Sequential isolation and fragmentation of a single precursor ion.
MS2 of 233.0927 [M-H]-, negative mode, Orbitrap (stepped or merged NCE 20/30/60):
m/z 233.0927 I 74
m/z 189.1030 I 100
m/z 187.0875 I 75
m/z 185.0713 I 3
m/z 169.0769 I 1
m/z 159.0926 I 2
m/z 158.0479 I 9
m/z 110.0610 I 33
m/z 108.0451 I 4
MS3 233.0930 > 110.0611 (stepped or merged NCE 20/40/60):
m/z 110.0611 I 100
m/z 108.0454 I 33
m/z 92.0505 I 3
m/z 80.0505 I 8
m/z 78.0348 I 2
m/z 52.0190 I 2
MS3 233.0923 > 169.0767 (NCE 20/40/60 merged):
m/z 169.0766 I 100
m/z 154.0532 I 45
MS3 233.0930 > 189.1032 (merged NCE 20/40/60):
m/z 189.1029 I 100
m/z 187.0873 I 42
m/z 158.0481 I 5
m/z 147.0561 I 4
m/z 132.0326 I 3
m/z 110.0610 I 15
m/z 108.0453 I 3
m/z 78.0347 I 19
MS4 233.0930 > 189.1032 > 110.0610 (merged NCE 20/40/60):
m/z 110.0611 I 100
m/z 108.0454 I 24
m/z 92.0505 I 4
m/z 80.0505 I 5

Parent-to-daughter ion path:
C12H13N2O3- -(C6H5NO2)-> C6H8NO-
C12H13N2O3- -(CH4O3)-> C11H9N2-
C12H13N2O3- -(CO2)-> C11H13N2O- -(C5H5N)-> C6H8NO-
Predicted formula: C12H14N2O3. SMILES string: O=C(O)C1CCCCN1C(=O)c1cccnc1.
